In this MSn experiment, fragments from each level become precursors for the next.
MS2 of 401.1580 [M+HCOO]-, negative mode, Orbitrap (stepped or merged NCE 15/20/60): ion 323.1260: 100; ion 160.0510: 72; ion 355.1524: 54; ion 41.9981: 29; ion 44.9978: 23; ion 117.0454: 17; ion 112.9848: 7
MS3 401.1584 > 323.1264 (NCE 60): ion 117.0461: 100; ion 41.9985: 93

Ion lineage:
C18H21N6O5- -(C2H6O3)-> C16H15N6O2-
{"formula": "C17H20N6O3", "smiles": "n12ccnc1ccc(C(=O)N1CC(OC)CC1c1n[nH]c(=O)n1CC)c2"}
